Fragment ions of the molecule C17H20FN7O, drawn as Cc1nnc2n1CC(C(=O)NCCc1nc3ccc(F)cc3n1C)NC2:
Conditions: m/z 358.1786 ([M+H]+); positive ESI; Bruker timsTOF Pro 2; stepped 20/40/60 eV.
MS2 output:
83.061:4[C4H7N2+] 96.056:4[C4H6N3+] 137.083:11 165.083:12[C9H10FN2+] 177.083:41[C10H10FN2+] 182.105:7[C7H12N5O+] 194.105:22[C8H12N5O+] 358.179:100[C17H21FN7O+]
CCS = 175.8
